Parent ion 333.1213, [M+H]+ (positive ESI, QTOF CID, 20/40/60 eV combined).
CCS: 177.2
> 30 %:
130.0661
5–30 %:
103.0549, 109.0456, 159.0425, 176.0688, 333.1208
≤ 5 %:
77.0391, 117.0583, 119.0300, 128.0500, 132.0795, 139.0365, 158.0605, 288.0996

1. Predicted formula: C18H15F3N2O
2. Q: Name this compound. 2-(1H-indol-3-yl)-N-{[3-(trifluoromethyl)phenyl]methyl}acetamide
3. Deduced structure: c1(CC(=O)NCc2cccc(C(F)(F)F)c2)c[nH]c2ccccc12
